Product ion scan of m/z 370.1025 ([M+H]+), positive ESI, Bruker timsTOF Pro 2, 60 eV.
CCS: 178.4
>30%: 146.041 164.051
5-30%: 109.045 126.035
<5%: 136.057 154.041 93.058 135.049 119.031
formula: C19H16FN3O2S
groups: amide, lactam, nitrile, thioether, benzene ring, aryl fluoride
smiles: N#CCCSc1ccccc1NC(=O)C1CC(=O)Nc2cc(F)ccc21
